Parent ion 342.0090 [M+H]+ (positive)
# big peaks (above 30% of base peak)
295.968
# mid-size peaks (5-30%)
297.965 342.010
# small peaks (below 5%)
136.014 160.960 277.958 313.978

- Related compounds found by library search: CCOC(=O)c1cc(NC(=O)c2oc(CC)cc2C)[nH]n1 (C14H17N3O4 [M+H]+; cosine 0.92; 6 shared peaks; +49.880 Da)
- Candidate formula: C12H12BrN3O4
- Assigned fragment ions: 295.968 C10H7BrN3O3+; 277.958 C10H5BrN3O2+
- Losses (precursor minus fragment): C2H6O (ethanol) to 295.968
- Common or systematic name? ethyl 5-(5-bromo-3-methylfuran-2-amido)-1H-pyrazole-3-carboxylate
- Report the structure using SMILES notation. CCOC(=O)c1cc(NC(=O)c2oc(Br)cc2C)[nH]n1
- MS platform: Bruker timsTOF Pro 2
- Collision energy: 20 eV
- CCS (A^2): 172.1
